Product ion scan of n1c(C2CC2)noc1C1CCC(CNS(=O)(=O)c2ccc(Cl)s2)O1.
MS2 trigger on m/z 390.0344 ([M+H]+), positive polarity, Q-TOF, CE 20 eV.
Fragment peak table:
82.066	5	C5H8N+
83.050	4	C5H7O+
180.919	21	C4H2ClO2S2+
183.004	8
192.114	6	C10H14N3O+
197.945	7	C4H5ClNO2S2+
200.030	12
209.946	4	C5H5ClNO2S2+
223.961	4	C6H7ClNO2S2+
235.961	5	C7H7ClNO2S2+
272.071	58	C10H14N3O4S+
279.987	53	C9H11ClNO3S2+
390.035	100	C14H17ClN3O4S2+
CCS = 181.7
